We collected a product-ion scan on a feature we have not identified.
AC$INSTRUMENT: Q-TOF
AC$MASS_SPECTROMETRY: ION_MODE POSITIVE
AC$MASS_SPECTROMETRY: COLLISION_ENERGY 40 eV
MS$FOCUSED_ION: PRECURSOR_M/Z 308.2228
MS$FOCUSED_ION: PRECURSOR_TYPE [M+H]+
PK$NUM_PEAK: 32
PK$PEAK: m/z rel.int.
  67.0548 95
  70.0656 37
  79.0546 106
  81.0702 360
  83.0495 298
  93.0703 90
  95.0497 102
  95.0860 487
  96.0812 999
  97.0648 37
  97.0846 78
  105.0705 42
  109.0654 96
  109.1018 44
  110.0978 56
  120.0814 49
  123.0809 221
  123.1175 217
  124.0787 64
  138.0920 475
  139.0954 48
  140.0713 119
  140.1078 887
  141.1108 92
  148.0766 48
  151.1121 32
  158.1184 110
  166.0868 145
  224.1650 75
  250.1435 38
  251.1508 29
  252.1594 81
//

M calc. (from [M+H]+): 308.2228 - 1.0073 = 307.2155 Da
The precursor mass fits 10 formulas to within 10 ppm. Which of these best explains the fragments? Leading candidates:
C11H29N7OS +0.3 ppm, 71%
C18H29NO3 +2.5 ppm, 95%
C16H26FN5 -5.5 ppm, 76%
C11H26FN7O2 +7.6 ppm, 70%
Peak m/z 166.0868 is consistent with C9H12NO2+, a subformula of C18H29NO3 but not of C16H26FN5.
Formula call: C18H29NO3 | +2.5 ppm | RDBE 5
Main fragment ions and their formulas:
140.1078 C8H14NO+, loss of C10H16O2
138.0920 C8H12NO+, loss of C10H18O2
123.0809 C8H11O+, loss of C10H19NO2
96.0812 C6H10N+, loss of C12H20O3
95.0860 C7H11+, loss of C11H19NO3
83.0495 C5H7O+, loss of C13H23NO2
81.0702 C6H9+, loss of C12H21NO3
Substructures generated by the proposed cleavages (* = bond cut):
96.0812 *CC1CCCN(*)C1
The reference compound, CC(C)=CC1C(C(=O)N2CCCC(CCC(=O)O)C2)C1(C)C, has the formula C18H29NO3.
